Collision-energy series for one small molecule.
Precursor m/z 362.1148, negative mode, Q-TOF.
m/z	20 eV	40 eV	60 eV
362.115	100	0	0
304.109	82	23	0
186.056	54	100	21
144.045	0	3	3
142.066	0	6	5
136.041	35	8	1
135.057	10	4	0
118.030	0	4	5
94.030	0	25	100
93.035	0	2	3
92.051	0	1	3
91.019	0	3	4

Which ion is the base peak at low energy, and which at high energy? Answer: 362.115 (C20H16N3O4-) and 94.030 (C5H4NO-), respectively.
1. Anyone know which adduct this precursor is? [M-H]-
2. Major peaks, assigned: 186.056 C11H8NO2-; 136.041 C7H6NO2-; 135.057 C7H7N2O-; 94.030 C5H4NO-
3. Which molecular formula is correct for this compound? C20H17N3O4
4. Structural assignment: NC(=O)c1ccc(NC(=O)COc2cccc(Oc3ccccn3)c2)cc1
